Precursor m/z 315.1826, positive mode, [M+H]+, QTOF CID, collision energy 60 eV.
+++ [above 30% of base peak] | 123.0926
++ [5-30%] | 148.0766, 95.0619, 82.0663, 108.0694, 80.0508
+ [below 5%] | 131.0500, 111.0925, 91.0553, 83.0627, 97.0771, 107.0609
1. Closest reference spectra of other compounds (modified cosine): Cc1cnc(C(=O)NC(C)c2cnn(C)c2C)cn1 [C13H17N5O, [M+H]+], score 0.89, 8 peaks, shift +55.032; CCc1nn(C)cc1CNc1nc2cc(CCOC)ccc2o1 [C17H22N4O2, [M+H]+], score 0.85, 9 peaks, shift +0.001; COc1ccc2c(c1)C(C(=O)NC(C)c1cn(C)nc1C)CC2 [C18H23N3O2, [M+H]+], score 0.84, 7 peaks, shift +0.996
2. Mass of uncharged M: 314.1743
3. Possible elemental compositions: C14H23FN4O3 (-0.3 ppm), C17H22N4O2 (+3.3 ppm), C9H26N6O4S (+5.4 ppm), C22H22N2 (-9.5 ppm); 27 CHNOPSFCl formulas within 10 ppm
4. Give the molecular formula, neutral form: C17H22N4O2
5. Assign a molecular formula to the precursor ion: C17H23N4O2+
6. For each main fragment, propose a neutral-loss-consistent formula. 148.0766 C9H10NO+, 123.0926 C7H11N2+, 95.0619 C5H7N2+
7. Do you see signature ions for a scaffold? 91.0553 = benzyl/tropylium
8. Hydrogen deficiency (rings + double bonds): 9
9. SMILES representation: CCc1nn(C)cc1CNC(=O)C1NCCOc2ccccc21
